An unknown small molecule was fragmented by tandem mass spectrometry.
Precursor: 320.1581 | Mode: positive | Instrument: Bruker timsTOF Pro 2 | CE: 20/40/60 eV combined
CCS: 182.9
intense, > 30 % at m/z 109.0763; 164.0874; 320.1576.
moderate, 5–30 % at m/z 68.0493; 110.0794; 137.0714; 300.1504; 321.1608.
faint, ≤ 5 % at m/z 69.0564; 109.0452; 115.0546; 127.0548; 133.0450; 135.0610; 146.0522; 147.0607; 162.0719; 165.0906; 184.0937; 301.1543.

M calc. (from [M+H]+): 320.1581 - 1.0073 = 319.1508 Da
How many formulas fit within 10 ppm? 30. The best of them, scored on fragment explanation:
C14H20F3N3O2 +0.2 ppm, 83%
C15H24F2NO2P -1.4 ppm, 83%
C17H19F2N3O +3.8 ppm, 89%
C10H16F3N9 +8.6 ppm, 89%
C12H22FN5O2S +9.4 ppm, 80%
In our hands C17H19F2N3O and C10H16F3N9 covered the product ions equally; we went with C17H19F2N3O (+3.8 ppm, RDBE 9).
My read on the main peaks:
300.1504 C17H19FN3O+, loss of hydrogen fluoride (FH)
164.0874 C10H11FN+, loss of C7H9FN2O
137.0714 C7H9N2O+, loss of C10H11F2N
135.0610 C9H8F+, loss of C8H12FN3O
109.0763 C6H9N2+, loss of C11H11F2NO
68.0493 C4H6N+, loss of C13H14F2N2O
Fragment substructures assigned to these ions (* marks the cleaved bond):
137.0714 *C(=O)Cc1c(C)n[nH]c1C
109.0763 *Cc1c(C)n[nH]c1C
The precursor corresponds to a C17H19F2N3O species with structure Cc1n[nH]c(C)c1CC(=O)N1CCC(F)(c2ccccc2F)C1.
